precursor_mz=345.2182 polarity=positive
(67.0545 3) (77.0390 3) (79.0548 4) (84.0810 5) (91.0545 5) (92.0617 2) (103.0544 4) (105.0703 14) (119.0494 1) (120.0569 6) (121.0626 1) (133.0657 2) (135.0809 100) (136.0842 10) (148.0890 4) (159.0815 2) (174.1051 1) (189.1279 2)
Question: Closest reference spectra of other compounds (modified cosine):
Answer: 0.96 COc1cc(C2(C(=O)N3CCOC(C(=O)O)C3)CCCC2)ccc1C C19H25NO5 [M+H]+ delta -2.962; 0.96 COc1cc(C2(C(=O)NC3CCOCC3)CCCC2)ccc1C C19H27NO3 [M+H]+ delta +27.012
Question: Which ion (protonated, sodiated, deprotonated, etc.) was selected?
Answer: [M+H]+
Question: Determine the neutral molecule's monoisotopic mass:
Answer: 344.2100
Question: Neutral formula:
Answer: C20H28N2O3
Question: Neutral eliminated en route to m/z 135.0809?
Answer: C11H18N2O2
Question: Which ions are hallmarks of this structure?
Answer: 77.0390 = phenyl
Question: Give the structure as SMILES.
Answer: COc1cc(C2(C(=O)NC3CCCCNC3=O)CCCC2)ccc1C
Question: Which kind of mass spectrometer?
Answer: Bruker timsTOF Pro 2
Question: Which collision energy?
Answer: 60 eV
Question: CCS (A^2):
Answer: 186.6
